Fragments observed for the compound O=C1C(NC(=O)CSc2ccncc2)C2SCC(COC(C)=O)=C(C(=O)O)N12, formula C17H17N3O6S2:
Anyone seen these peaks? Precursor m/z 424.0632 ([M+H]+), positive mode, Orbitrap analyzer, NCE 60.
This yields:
69.0447:5,79.0416:4,80.0494:16,85.0106:11,97.0106:4,100.0215:4,107.0603:9,108.0682:18,111.0137:36,112.0215:100,114.0372:4,124.0216:87,125.0294:19,126.0372:5,139.0325:5,141.0481:16,148.0632:4,152.0165:39,181.0433:9,193.0432:18
